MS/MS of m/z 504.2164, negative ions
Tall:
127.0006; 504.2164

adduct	[M+Cl]-
formula	C28H31N5O2
instrument	Orbitrap ID-X
collision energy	15% (normalized)
